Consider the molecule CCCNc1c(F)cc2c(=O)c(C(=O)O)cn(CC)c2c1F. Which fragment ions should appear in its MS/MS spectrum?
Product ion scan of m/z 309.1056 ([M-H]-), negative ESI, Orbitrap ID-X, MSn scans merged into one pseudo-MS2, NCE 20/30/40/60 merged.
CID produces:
309.105: 399 <C15H15F2N2O3->;
265.116: 146 <C14H15F2N2O->;
245.109: 965 <C14H14FN2O->;
217.078: 994 <C12H10FN2O->;
215.062: 142 <C12H8FN2O->;
207.037: 321 <C10H5F2N2O->;
201.047: 134 <C11H6FN2O->;
196.064: 666;
195.056: 999;
182.048: 358;
162.036: 343;
161.028: 191
